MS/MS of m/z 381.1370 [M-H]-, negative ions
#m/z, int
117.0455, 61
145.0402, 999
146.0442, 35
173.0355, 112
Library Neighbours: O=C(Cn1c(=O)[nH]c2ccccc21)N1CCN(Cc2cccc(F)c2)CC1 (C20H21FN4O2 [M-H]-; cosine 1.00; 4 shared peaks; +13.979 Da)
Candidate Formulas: C14H27ClN4O4S (+0.3 ppm), C20H19FN4O3 (+0.4 ppm), C17H23ClF4N2O (+2.0 ppm); 113 CHNOPSFCl formulas within 10 ppm
Formula: C20H19FN4O3
Fragments: 173.0355 C9H5N2O2-; 145.0402 C8H5N2O-; 117.0455 C7H5N2-
Smiles: O=C(Cn1c(=O)[nH]c2ccccc21)N1CCN(C(=O)c2cccc(F)c2)CC1
Instrument: Bruker timsTOF Pro 2
Collision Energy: 40 eV
Ccs: 187.3
